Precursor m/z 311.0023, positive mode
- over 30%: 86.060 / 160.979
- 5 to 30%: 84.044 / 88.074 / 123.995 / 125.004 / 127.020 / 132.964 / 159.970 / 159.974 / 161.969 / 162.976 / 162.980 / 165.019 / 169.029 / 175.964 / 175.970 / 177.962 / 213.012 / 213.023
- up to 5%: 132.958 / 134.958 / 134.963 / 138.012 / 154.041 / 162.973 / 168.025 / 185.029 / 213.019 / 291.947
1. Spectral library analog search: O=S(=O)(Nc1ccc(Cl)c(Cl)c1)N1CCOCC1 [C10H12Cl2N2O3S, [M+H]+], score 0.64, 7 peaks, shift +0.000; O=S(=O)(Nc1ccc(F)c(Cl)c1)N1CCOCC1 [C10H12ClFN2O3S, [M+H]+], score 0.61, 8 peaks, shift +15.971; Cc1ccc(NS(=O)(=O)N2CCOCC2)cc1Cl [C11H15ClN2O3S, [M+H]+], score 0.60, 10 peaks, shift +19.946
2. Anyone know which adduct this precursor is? [M+H]+
3. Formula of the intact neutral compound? C10H12Cl2N2O3S
4. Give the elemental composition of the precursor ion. C10H13Cl2N2O3S+
5. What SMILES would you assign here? O=S(=O)(Nc1cc(Cl)cc(Cl)c1)N1CCOCC1
6. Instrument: Bruker timsTOF Pro 2
7. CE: 40 eV
8. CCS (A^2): 163.8
